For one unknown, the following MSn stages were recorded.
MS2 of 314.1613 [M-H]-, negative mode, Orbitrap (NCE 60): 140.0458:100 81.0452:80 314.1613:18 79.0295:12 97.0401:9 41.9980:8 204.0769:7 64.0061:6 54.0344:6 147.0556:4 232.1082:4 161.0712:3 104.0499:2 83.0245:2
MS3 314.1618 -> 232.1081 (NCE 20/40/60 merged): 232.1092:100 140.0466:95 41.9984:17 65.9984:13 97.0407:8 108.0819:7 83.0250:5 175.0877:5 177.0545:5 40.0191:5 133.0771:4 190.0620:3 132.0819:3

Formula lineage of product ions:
C16H20N5O2- -(C4H6N2)-> C12H14N3O2-
What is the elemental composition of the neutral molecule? C16H21N5O2. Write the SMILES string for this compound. c1(N2C3CCC2CC(n2cc(C)cn2)C3)cc(=O)n(C)c(=O)[nH]1.
